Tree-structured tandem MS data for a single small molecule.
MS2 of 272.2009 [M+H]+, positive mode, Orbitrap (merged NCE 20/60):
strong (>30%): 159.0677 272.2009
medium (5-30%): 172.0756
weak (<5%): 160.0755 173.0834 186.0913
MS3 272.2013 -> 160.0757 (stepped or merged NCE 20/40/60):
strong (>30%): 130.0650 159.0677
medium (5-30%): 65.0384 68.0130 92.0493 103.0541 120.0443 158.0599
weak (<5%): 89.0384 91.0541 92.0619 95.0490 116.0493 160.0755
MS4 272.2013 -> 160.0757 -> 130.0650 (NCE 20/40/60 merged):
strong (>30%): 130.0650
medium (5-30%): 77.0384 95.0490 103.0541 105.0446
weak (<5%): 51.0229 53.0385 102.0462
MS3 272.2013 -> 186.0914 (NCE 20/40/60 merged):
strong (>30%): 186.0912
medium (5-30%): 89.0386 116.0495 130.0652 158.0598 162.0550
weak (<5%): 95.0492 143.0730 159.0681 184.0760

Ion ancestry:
C18H26NO+ -(C8H16)-> C10H10NO+ -(CH2O)-> C9H8N+
C18H26NO+ -(C6H14)-> C12H12NO+
- what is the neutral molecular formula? C18H25NO
- Chemical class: Quinolines and derivatives
- Name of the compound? 2-Nonylquinolin-4(1h)-One
- Propose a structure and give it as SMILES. CCCCCCCCCc1cc(=O)c2ccccc2[nH]1
